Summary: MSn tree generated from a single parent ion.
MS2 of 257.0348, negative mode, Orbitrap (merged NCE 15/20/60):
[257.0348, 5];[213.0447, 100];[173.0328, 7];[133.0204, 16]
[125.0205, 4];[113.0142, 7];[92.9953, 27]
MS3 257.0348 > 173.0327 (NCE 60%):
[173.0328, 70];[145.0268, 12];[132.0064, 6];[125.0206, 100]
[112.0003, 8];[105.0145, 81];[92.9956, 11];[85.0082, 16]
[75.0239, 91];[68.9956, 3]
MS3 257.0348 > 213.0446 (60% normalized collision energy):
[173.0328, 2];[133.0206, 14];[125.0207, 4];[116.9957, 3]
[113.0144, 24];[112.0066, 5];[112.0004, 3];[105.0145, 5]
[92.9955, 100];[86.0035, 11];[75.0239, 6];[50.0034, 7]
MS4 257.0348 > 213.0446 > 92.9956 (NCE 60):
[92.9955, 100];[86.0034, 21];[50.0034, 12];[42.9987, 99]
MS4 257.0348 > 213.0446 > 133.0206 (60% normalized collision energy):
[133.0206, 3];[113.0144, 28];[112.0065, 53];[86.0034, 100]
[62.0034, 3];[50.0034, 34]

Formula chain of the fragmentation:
C8H6F5N2O2- -(CH2F2O2)-> C7H4F3N2-
C8H6F5N2O2- -(CO2)-> C7H6F5N2- -(F4H4)-> C7H2FN2-
Q: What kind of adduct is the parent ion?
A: [M-H]-
Q: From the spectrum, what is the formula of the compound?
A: C8H7F5N2O2
Q: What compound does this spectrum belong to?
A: 5-(difluoromethyl)-1-ethyl-3-(trifluoromethyl)-1H-pyrazole-4-carboxylic acid
Q: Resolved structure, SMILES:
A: C(F)(F)(F)c1nn(CC)c(C(F)F)c1C(=O)O
